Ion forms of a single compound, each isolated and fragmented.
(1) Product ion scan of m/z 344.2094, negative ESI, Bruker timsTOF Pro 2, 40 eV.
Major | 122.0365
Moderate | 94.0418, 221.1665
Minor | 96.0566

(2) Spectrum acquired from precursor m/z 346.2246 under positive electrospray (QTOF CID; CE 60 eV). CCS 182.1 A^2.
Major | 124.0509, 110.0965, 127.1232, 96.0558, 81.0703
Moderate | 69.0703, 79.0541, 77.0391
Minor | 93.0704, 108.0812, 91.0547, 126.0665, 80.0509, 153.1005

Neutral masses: 345.2167 from 344.2094 as [M-H]-; 345.2173 from 346.2246 as [M+H]+.
FORMULA	C18H27N5O2
FRAGMENTS	from the [M-H]- precursor, 221.1665 C13H21N2O-; 122.0365 C5H4N3O-; 94.0418 C4H4N3-
SMILES	Cc1n[nH]c(CC(=O)N2CC3CCC(NC(=O)C4CCCC4)C3C2)n1
